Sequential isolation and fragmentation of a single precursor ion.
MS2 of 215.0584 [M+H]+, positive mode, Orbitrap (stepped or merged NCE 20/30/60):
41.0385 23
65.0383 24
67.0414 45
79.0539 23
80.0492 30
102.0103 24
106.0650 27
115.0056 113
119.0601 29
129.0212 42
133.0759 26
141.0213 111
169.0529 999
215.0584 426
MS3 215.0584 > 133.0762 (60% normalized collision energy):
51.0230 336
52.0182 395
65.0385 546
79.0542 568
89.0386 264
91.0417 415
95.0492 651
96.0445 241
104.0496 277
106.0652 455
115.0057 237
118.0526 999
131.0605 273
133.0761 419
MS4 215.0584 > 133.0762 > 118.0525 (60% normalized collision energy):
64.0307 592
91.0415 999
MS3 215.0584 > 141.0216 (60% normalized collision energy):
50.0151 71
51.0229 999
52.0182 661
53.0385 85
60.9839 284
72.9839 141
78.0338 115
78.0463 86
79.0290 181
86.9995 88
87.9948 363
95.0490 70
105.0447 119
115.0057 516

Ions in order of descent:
C9H12ClN2O2+ -(CH3ClO2)-> C8H9N2+ -(CH3)-> C7H6N2+
C9H12ClN2O2+ -(C3H6O2)-> C6H6ClN2+
Formula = C9H11ClN2O2
Smiles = c1(C2CC2)nn(C(C)C(=O)O)cc1Cl
